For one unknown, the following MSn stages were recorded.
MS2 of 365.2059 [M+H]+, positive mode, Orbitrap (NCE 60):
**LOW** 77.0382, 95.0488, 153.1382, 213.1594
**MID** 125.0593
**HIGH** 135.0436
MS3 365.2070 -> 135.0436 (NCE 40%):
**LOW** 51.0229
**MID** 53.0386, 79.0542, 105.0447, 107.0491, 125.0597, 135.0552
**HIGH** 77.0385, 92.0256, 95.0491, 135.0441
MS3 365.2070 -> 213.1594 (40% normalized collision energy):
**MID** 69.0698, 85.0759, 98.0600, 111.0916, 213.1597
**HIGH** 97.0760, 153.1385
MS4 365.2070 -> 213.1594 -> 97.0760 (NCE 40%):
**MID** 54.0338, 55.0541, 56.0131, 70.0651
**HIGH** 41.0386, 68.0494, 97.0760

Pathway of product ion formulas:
C19H29N2O5+ -(C11H22N2O3)-> C8H7O2+
C19H29N2O5+ -(C8H8O3)-> C11H21N2O2+
1. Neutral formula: C19H28N2O5
2. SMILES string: C(CNC(=O)c1ccc(OC)cc1)CC(=O)NC(CC(C)C)C(=O)OC
